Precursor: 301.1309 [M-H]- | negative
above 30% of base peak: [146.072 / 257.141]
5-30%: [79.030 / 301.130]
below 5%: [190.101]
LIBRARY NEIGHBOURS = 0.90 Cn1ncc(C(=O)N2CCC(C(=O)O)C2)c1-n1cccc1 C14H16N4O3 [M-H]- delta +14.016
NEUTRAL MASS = 302.1379
FORMULA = C15H18N4O3
FRAGMENTS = 257.141 C14H17N4O-, 146.072 C8H8N3-, 79.030 C4H3N2-
GROUPS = carboxylic acid, amide, pyrrolidine, pyrazole
SMILES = O=C(O)CC1CCCN1C(=O)c1cnn(C)c1-n1cccc1
NAME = 2-{1-[1-methyl-5-(1H-pyrrol-1-yl)-1H-pyrazole-4-carbonyl]pyrrolidin-2-yl}acetic acid
INSTRUMENT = Bruker timsTOF Pro 2
COLLISION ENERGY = 20 eV
CCS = 175.5
